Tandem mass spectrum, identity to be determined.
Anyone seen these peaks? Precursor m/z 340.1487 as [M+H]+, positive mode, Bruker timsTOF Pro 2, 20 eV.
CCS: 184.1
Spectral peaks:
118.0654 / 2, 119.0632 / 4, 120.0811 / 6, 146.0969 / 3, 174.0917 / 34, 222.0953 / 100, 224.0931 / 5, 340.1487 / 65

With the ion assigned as [M+H]+, the free molecule has mass 340.1487 - 1.0073 = 339.1414.
Formula: C19H21N3OS, +2.6 ppm, RDBE 11 (one of 50 candidates at 10 ppm).
Main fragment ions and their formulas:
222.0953 C12H16NOS+, loss of C7H6N2
174.0917 C11H12NO+, loss of C8H10N2S
120.0811 C8H10N+, loss of C11H12N2OS
Taken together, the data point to c1cc(CNC(=O)C(C)SC)ccc1Cn1cnc2ccccc21 (C19H21N3OS).
